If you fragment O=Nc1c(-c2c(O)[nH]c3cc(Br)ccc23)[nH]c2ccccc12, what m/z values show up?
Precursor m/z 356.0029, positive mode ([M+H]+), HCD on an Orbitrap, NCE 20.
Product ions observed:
mass_to_charge: 259.0739 height: 11
mass_to_charge: 260.0819 height: 100
mass_to_charge: 277.0849 height: 38
mass_to_charge: 311.0054 height: 2
mass_to_charge: 337.9926 height: 7
mass_to_charge: 339.0002 height: 49
mass_to_charge: 356.0030 height: 85
